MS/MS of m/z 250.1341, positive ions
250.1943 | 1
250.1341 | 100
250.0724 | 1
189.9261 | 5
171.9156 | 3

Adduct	[M+H]+
Candidate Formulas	C16H15N3 (+0.9 ppm), C8H16F5N3 (+1.5 ppm), C8H19N5O2S (+3.5 ppm), C13H16FN3O (-3.7 ppm); 5 CHNOPSFCl formulas within 5 ppm
Formula	C16H15N3
Instrument	Orbitrap ID-X
Collision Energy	20% (normalized)
